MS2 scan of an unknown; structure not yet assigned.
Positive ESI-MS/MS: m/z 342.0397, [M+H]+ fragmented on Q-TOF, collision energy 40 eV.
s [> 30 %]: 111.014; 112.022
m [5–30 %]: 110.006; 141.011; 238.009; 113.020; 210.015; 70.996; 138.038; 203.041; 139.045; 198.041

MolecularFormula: C15H16ClNO2S2. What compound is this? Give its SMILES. O=S(Cc1csc(COc2ccc(Cl)cc2)n1)CC1CC1.
